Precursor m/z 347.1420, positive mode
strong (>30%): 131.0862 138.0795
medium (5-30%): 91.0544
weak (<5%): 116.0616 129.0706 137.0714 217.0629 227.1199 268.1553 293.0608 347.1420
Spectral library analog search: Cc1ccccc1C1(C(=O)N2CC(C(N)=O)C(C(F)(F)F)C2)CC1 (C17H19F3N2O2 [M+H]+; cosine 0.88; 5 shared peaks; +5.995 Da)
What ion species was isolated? [M+H]+
Calc. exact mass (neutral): 346.1351
Composition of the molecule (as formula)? C18H22N2O3S
Can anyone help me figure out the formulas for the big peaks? 138.0795 C7H10N2O+, 131.0862 C10H11+, 91.0544 C7H7+
Sum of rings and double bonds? 9
Report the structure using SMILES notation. c1(OC)cc(NC2CC(c3ccccc3)C2)ccc1NS(C)(=O)=O
Can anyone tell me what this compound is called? N-{2-methoxy-4-[(3-phenylcyclobutyl)amino]phenyl}methanesulfonamide
Which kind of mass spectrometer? Bruker timsTOF Pro 2
Energy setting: 20 eV
CCS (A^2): 195.5
